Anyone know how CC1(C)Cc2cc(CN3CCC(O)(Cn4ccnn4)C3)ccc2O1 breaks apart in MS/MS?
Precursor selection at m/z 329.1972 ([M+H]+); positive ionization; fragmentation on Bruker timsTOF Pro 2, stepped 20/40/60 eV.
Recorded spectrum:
91.055 <0.10>
119.050 <0.11>
133.065 <0.02>
143.086 <0.02>
161.097 <1.00>
Collision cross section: 183.0
